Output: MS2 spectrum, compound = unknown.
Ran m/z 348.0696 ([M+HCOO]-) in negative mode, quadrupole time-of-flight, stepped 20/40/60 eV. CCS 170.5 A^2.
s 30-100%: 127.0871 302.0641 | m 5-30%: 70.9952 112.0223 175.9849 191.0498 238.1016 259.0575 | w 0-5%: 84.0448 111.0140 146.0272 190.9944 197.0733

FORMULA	C11H17N3O3S2
GROUPS	amide; sulfonamide; pyrrolidine; thiazole
SMILES	Cc1nc(C)c(S(=O)(=O)N2CC(C)C(C(N)=O)C2)s1
